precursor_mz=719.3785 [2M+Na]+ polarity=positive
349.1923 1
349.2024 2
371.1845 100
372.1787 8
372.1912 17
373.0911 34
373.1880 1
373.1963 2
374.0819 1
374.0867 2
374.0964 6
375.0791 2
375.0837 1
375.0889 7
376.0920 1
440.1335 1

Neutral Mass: 348.1950
Formula: C21H24N4O
Instrument: Bruker timsTOF Pro 2
Collision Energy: 20 eV
Ccs: 254.5
